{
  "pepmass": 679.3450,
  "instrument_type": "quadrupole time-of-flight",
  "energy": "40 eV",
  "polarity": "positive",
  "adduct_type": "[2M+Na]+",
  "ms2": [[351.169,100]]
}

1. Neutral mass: 328.1787
2. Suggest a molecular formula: C19H24N2O3
